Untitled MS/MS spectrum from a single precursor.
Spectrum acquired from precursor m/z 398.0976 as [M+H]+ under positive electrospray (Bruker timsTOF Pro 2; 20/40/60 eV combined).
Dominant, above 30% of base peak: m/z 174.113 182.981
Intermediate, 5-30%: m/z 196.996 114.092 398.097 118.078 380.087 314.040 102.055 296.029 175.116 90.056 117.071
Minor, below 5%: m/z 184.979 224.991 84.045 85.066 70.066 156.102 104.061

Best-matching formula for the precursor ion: C18H25BrNO4+. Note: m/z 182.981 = C8H8Br+. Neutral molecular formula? C18H24BrNO4. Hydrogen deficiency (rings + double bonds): 7. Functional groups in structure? carboxylic acid, amide, benzene ring, aryl bromide. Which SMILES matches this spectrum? Cc1cc(CCC(=O)N(CCC(=O)O)C2CCOCC2)ccc1Br.
